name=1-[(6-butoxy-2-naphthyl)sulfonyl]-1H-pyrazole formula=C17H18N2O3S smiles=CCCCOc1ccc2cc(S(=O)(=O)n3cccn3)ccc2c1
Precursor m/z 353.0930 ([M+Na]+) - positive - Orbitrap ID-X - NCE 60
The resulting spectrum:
m/z	184.0752	129.0693	156.0802	183.0674	110.9894	128.0616	166.0646	96.0439
RelativeIntensity	100	93	75	23	23	14	13	11
ann	-	C10H9+	-	-	-	C10H8+	-	-
